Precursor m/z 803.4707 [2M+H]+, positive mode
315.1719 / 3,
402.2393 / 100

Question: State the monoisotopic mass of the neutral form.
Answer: 401.2315
Question: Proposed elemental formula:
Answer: C22H31N3O4
Question: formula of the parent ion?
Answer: C44H63N6O8+
Question: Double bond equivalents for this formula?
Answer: 9
Question: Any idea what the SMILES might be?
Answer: O=C(Nc1cccc(C(=O)N2CCC(CN3CCOCC3)CC2)c1)C1CCCO1
Question: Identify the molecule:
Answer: N-(3-{4-[(morpholin-4-yl)methyl]piperidine-1-carbonyl}phenyl)oxolane-2-carboxamide
Question: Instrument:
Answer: Bruker timsTOF Pro 2
Question: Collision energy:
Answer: 40 eV
Question: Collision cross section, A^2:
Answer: 285.0
